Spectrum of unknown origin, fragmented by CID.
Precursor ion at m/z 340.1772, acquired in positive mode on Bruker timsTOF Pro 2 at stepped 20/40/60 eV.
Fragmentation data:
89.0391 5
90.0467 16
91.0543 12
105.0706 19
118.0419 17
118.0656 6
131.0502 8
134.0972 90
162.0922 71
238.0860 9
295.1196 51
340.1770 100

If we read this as [M+H]+, the neutral should be 340.1772 - 1.0073 = 339.1699 Da.
My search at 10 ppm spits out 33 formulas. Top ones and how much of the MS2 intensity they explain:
C18H21N5O2 +1.2 ppm, 100%
C18H29NOS2 +2.6 ppm, 100%
C13H22ClN9 +3.7 ppm, 100%
C17H25NO6 +5.1 ppm, 97%
Both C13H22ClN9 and C18H21N5O2 rationalize the MS/MS pattern to the same extent, and the correct formula is C18H21N5O2 (+1.2 ppm, RDBE 11).
Taking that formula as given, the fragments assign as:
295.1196 C16H15N4O2+, loss of dimethylamine or ethylamine (C2H7N)
162.0922 C10H12NO+, loss of C8H10N4O
134.0972 C9H12N+, loss of C9H10N4O2
118.0419 C6H4N3+, loss of C12H18N2O2
90.0467 C7H6+, loss of C11H16N5O2
Annotated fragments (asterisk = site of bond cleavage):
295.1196 *C(=O)c1ccc(CN(CC)c2ncnc3onc(C)c23)cc1
162.0922 *Cc1ccc(C(=O)N(C)C)cc1
134.0972 *c1ccc(CN(*)CC)cc1
90.0467 *Cc1ccc(*)cc1
The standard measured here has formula C18H21N5O2 and structure CCN(Cc1ccc(C(=O)N(C)C)cc1)c1ncnc2onc(C)c12.
